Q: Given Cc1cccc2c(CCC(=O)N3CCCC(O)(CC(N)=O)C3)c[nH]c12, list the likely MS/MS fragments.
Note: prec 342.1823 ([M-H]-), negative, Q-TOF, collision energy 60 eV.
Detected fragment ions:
69.0342 <4%>
70.0310 <10%>
80.0505 <5%>
81.0345 <4%>
82.0307 <2%>
84.0455 <15%>
96.0459 <40%>
98.0618 <100%>
112.0404 <10%>
122.0590 <3%>
130.0667 <11%>
138.0564 <4%>
140.0727 <72%>
